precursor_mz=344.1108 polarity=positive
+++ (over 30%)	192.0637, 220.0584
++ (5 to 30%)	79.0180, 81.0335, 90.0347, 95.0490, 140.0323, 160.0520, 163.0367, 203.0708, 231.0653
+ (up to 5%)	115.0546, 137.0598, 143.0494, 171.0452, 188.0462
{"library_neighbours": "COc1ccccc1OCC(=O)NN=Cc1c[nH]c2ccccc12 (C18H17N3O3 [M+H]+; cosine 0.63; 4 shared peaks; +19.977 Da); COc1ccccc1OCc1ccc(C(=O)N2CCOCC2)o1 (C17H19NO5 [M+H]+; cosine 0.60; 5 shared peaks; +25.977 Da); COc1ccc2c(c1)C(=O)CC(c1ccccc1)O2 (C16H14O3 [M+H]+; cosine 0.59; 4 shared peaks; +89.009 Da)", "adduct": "[M+H]+", "neutral_mass": "343.1031", "formula": "C16H16F3NO4", "rdbe": "8", "smiles": "COc1ccccc1OCc1ccc(C(=O)N(C)CC(F)(F)F)o1", "instrument": "Bruker timsTOF Pro 2", "collision_energy": "40 eV", "ccs": "177.8"}
